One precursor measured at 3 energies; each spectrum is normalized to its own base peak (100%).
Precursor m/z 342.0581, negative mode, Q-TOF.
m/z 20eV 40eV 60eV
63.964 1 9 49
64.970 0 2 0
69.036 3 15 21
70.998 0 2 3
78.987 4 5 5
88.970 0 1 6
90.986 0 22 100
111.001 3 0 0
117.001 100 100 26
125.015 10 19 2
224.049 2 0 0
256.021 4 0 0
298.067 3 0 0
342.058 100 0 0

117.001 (C4H5O2S-) is most intense at low collision energy but is overtaken by 90.986 (C2H3O2S-) at high collision energy.
adduct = [M-H]-
fragments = 125.015 C7H6Cl-; 117.001 C4H5O2S-; 90.986 C2H3O2S-; 63.964 O2S-
formula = C15H18ClNO4S
smiles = C=CCN(Cc1c(Cl)cccc1C(=O)O)C1CCS(=O)(=O)C1
